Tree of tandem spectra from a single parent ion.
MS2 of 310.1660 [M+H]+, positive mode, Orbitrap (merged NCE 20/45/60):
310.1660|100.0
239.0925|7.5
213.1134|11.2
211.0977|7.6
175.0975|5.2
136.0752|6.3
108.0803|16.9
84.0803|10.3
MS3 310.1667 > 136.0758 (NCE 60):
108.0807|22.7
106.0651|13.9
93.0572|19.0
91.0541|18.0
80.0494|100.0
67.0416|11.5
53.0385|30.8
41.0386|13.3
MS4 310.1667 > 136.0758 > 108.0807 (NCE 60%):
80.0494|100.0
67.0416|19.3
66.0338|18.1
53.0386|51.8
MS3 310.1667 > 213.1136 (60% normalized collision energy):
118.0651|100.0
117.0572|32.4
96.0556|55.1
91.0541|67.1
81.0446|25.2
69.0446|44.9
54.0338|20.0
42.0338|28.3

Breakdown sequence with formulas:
C17H20N5O+ -(C5H7NO)-> C12H13N4+
formula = C17H19N5O
smiles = Cc1cccc(-c2nc3nc(CN4CCCC4)cc(=O)n3[nH]2)c1
name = 2-(3-METHYLPHENYL)-5-[(PYRROLIDIN-1-YL)METHYL]-4H,7H-[1,2,4]TRIAZOLO[1,5-A]PYRIMIDIN-7-ONE
